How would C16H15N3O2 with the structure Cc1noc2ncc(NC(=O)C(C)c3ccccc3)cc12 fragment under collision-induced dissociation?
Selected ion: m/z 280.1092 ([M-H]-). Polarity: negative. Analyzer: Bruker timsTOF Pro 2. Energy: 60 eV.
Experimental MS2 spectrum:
Peak m/z|norm. int.|Ion
77.015|9|
105.009|10|
106.017|3|
131.012|20|
132.020|37|C6H2N3O-
160.016|100|C7H2N3O2-
CCS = 171.1
